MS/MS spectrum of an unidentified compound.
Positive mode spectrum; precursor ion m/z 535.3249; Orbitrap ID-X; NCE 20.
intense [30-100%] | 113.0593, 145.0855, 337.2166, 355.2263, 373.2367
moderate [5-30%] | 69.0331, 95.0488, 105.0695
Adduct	[M+H]+
Formula	C30H46O8
Groups	lactone; alcohol; methoxy; steroid-type tetracycle
Name	Periplocymarin
Smiles	COC1CC(OC2CCC3(C)C4CCC5(C)C(C6=CC(=O)OC6)CCC5(O)C4CCC3(O)C2)OC(C)C1O
